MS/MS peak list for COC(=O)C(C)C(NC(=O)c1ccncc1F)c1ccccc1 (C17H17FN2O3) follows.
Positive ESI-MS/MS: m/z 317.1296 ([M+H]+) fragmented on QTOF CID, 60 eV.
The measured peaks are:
121.0654;0.28
106.0654;0.22
98.0403;1.00
97.0324;0.59
91.0545;0.18
79.0544;0.10
78.0339;0.11
77.0386;0.17
CCS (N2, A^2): 179.2
